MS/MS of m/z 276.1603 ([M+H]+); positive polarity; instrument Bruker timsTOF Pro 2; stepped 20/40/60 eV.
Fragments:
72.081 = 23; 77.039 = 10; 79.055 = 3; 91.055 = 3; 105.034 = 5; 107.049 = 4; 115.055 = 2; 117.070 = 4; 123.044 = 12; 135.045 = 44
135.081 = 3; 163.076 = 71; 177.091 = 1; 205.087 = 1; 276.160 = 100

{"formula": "C16H21NO3", "smiles": "O=C(CCc1ccc2c(c1)OCCCO2)N1CCCC1"}
